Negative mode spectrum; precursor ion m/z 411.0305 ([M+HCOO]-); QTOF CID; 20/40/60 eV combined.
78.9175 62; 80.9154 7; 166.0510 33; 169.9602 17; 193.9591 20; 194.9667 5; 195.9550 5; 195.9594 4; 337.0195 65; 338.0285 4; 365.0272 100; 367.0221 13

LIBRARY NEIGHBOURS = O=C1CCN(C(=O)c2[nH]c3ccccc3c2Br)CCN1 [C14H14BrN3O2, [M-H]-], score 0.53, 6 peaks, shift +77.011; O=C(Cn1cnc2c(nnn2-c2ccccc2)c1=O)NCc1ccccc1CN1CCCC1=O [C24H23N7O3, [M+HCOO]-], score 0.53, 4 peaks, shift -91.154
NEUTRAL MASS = 366.0328
FORMULA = C14H15BrN4O3
FRAGMENTS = 365.0272 C14H14BrN4O3-, 78.9175 Br-
NEUTRAL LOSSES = CH2O2 (formic acid from the adduct) to 365.0272
SMILES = Brc1ccccc1-n1cc(C(=O)NC2(CO)CCOC2)nn1
